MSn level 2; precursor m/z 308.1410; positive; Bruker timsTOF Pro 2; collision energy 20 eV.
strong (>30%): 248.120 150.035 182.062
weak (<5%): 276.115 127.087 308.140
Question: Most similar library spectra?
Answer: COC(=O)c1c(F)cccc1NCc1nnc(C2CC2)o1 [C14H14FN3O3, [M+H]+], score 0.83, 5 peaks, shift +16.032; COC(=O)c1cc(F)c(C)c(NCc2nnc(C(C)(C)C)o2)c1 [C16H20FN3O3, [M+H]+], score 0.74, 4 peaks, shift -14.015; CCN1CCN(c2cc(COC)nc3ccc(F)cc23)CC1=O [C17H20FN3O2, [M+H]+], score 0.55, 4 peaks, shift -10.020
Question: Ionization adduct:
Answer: [M+H]+
Question: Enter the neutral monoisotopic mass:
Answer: 307.1332
Question: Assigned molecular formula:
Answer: C15H18FN3O3
Question: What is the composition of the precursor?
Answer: C15H19FN3O3+
Question: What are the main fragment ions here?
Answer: 276.115 C14H15FN3O2+; 248.120 C13H15FN3O+; 182.062 C9H9FNO2+; 150.035 C8H5FNO+; 127.087 C6H11N2O+
Question: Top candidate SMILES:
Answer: COC(=O)c1c(F)cccc1NCc1nnc(C(C)(C)C)o1
